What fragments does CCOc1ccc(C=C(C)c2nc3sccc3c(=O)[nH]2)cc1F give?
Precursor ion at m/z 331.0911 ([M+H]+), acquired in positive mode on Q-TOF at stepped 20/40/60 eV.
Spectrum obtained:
(126.0019, 9%), (178.0675, 6%), (191.0283, 15%), (286.0340, 7%) C15H9FNO2S+
(301.0451, 8%) C15H10FN2O2S+, (303.0606, 13%) C15H12FN2O2S+, (331.0925, 100%) C17H16FN2O2S+
